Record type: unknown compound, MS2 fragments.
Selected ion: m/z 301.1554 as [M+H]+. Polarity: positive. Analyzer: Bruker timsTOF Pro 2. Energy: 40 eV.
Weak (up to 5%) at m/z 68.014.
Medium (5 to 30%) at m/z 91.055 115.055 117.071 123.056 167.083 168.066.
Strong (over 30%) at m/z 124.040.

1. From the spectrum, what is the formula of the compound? C17H20N2O3
2. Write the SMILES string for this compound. CCc1ocnc1C(=O)N1CCOC(Cc2ccccc2)C1
